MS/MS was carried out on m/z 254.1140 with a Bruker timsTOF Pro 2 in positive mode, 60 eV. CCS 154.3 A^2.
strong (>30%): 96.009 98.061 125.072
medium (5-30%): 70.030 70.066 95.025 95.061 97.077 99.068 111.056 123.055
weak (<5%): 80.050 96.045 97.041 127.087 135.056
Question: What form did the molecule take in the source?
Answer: [M+H]+
Question: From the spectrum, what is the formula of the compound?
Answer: C11H15N3O4
Question: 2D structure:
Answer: COCCN1CCN(C(=O)c2ccon2)CC1=O
Question: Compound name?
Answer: 1-(2-methoxyethyl)-4-(1,2-oxazole-3-carbonyl)piperazin-2-one
